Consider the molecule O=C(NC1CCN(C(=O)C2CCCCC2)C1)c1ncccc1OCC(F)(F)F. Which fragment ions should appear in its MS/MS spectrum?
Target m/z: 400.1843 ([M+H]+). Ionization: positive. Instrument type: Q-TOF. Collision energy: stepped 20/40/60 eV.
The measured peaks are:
83.086 9 (C6H11+)
176.033 21 (C7H5F3NO+)
204.028 15 (C8H5F3NO2+)
273.086 5 (C12H12F3N2O2+)
290.112 100 (C12H15F3N3O2+)
400.185 77 (C19H25F3N3O3+)
